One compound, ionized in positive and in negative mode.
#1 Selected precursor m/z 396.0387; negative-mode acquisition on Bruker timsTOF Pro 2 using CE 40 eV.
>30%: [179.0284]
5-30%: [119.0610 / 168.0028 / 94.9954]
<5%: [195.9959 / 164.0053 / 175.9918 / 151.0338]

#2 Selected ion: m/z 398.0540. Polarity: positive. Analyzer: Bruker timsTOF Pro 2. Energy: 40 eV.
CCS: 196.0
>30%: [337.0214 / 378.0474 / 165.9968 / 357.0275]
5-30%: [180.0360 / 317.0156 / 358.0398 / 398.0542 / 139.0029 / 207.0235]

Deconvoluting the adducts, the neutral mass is 397.0460 from 396.0387 as [M-H]-; 397.0467 from 398.0540 as [M+H]+.
FORMULA	C17H14ClF2N3O2S
FRAGMENTS	from the [M-H]- precursor, 179.0284 C8H7N2OS-
SMILES	Cc1c(C(=O)NCC(F)(F)c2ccc(Cl)cc2)sc2ncn(C)c(=O)c12
